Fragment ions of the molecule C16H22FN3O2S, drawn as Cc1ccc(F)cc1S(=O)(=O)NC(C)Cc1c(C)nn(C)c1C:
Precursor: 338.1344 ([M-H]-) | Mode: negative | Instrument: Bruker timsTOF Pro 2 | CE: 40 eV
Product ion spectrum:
338.135 8 C16H21FN3O2S-
214.035 13 C9H9FNO2S-
188.017 10
173.008 100 C7H6FO2S-
123.063 4
109.046 52 C7H6F-
